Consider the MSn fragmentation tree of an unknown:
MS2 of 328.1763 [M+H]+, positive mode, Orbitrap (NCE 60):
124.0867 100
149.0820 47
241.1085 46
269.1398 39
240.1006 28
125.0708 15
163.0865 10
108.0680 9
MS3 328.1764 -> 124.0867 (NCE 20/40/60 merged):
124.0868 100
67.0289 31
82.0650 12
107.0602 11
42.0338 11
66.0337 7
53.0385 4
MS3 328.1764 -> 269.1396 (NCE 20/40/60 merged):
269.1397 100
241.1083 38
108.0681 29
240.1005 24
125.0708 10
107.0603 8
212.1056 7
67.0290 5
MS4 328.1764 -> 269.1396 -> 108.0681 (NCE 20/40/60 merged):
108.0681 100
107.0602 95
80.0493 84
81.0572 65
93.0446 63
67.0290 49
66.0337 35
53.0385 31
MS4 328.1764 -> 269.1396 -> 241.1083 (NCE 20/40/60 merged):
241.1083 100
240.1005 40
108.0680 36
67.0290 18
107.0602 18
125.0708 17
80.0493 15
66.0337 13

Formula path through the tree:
C17H22N5O2+ -(C11H12N2O2)-> C6H10N3+
C17H22N5O2+ -(C2H5NO)-> C15H17N4O+ -(C9H9N2O)-> C6H8N2+
C17H22N5O2+ -(C2H5NO)-> C15H17N4O+ -(C2H4)-> C13H13N4O+
Neutral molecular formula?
C17H21N5O2
Resolved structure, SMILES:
CCOc1ccc(NC(=NC(C)=O)Nc2nc(C)cc(C)n2)cc1
